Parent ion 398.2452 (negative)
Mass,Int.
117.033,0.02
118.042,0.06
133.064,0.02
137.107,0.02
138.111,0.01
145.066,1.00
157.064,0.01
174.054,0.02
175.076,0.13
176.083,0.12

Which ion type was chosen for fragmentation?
[M-H]-
Chemical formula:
C23H33N3O3
Structure, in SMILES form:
O(CC)c1ccc(C2(CNC(=O)c3cc(C(C)(C)C)nn3C)CCOCC2)cc1
MS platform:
Bruker timsTOF Pro 2
Energy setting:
60 eV
CCS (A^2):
212.9
